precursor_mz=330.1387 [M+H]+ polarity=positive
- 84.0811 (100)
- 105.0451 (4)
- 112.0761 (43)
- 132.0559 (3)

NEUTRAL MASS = 329.1310
FORMULA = C16H19N5OS
DIAGNOSTIC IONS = 84.0811 = tetrahydropyridinium (piperidine type)
RDBE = 10
GROUPS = lactam, thioether, pyridine
SMILES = C=CCn1c(SCN2CCCCC2=O)nnc1-c1cccnc1
INSTRUMENT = Bruker timsTOF Pro 2
COLLISION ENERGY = 40 eV
CCS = 176.3
